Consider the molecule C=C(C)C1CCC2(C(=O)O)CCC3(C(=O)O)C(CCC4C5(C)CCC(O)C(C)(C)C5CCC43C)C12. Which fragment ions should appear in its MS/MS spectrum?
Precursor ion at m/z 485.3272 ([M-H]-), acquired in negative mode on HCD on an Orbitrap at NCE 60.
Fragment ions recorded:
441.336 999
421.309 805
439.320 568
393.313 363
395.330 291
